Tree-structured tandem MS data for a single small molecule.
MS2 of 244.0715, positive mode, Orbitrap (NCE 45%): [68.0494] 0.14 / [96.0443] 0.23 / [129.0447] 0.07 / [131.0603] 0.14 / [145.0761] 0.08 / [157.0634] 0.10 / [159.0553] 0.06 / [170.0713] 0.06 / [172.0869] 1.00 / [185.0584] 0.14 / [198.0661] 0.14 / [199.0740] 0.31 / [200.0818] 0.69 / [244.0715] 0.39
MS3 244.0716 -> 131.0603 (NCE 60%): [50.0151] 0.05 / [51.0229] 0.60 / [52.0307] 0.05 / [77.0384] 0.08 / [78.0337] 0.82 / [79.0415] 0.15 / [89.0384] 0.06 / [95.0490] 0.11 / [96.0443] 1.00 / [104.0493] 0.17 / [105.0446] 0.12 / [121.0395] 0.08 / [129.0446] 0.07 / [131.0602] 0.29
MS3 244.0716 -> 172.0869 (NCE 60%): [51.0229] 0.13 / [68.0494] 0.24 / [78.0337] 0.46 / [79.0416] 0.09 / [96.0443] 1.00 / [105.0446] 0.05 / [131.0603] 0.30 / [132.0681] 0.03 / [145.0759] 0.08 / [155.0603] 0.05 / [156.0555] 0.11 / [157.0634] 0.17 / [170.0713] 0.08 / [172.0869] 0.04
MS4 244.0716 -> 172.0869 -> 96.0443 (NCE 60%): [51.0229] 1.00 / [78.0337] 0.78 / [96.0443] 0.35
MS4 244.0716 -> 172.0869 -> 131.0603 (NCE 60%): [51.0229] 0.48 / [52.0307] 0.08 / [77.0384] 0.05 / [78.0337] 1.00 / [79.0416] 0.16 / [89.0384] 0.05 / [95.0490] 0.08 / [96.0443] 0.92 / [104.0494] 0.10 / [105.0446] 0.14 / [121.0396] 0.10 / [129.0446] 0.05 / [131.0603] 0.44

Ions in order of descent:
C12H10N3O3+ -(C2O3)-> C10H10N3+ -(C2H3N)-> C8H7N2+
Question: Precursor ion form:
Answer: [M+H]+
Question: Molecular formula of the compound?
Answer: C12H9N3O3
Question: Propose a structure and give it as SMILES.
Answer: Cn1c(C(=O)O)cc2c(=O)n3ccccc3nc21
